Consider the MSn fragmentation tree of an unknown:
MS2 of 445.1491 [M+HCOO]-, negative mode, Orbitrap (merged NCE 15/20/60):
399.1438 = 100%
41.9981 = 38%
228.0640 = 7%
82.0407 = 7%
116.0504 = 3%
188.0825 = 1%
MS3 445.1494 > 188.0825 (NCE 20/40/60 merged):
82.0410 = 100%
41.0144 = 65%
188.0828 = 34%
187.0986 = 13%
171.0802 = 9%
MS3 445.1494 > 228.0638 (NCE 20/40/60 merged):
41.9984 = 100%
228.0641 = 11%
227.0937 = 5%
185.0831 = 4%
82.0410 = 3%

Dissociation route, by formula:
C22H20F3N4O3- -(C11H11N3O2)-> C11H9F3NO-
Molecular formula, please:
C21H19F3N4O
What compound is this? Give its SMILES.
Cc1nc(C(NC(=O)C2CC2c2ccc(C(F)(F)F)cc2)c2ccccc2)n[nH]1
Record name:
N-[(5-methyl-1H-1,2,4-triazol-3-yl)(phenyl)methyl]-2-[4-(trifluoromethyl)phenyl]cyclopropane-1-carboxamide
